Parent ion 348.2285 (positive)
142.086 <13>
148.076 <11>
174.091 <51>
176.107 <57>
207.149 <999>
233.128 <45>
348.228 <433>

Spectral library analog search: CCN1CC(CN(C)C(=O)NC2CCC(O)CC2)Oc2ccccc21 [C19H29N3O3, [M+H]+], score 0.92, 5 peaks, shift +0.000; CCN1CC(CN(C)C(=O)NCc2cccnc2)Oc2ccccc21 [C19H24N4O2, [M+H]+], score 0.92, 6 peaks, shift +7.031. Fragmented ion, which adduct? [M+H]+. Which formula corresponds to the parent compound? C19H29N3O3. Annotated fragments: 233.128 C13H17N2O2+, 207.149 C12H19N2O+, 176.107 C11H14NO+, 174.091 C11H12NO+. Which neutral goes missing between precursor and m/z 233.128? C6H13NO. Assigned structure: CCN1CC(CN(C)C(=O)NC(C)C2CCCO2)Oc2ccccc21. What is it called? 1-[(4-ethyl-3,4-dihydro-2H-1,4-benzoxazin-2-yl)methyl]-1-methyl-3-[1-(oxolan-2-yl)ethyl]urea. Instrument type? Bruker timsTOF Pro 2. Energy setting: 20 eV. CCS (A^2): 182.7.
